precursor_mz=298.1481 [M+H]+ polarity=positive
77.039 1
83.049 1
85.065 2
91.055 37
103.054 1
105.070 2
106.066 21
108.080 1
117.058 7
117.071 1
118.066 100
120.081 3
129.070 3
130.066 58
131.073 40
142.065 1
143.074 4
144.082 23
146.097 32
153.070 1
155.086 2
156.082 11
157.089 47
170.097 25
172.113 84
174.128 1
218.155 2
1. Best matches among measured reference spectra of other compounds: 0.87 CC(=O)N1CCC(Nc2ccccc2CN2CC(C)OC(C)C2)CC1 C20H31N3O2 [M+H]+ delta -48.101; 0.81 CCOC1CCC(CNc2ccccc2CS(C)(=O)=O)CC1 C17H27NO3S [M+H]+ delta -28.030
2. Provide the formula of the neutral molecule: C15H23NO3S
3. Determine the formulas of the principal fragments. 172.113 C12H14N+; 157.089 C11H11N+; 131.073 C9H9N+; 130.066 C9H8N+; 118.066 C8H8N+
4. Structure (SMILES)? CCOC1CC(CNc2ccccc2CS(C)(=O)=O)C1
5. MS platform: Bruker timsTOF Pro 2
6. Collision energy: 40 eV
